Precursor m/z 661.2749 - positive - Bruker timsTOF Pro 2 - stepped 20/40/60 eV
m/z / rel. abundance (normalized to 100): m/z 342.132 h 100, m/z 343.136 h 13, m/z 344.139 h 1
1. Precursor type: [2M+Na]+
2. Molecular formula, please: C17H21NO5
3. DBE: 8
